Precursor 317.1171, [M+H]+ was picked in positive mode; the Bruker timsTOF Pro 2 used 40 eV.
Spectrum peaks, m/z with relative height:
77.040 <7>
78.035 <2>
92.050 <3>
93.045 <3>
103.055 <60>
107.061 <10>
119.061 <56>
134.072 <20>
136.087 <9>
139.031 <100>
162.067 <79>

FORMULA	C16H17ClN4O
SMILES	CC(NC(=O)N1CCc2nccnc2C1)c1cccc(Cl)c1
